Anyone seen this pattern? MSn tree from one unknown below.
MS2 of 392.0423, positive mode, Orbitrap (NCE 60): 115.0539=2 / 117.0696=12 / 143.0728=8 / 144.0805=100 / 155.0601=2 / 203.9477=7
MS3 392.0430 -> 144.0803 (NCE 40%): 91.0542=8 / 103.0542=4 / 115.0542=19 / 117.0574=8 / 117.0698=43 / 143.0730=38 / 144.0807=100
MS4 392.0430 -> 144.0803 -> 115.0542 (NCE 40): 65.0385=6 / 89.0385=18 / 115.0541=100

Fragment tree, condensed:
C17H19BrN3OS+ -(C7H9BrN2OS)-> C10H10N+ -(CH3N)-> C9H7+
{"adduct": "[M+H]+", "formula": "C17H18BrN3OS", "class": "Indoles", "smiles": "CC(C)c1sc(Br)nc1C(=O)NCCc1c[nH]c2ccccc12"}
